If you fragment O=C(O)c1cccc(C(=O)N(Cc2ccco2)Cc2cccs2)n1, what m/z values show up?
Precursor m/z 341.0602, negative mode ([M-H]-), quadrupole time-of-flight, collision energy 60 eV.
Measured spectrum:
Big peaks (>30%): 82.9962; 105.0223; 176.0174; 144.0449; 91.0310
Mid-size peaks (5-30%): 198.0429; 199.0520; 171.0557; 122.9911; 94.0303; 134.0073; 187.0078; 110.0072; 94.9962; 160.0229; 132.0327; 215.0283; 130.0658; 140.0505; 78.0361
Ion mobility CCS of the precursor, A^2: 181.4
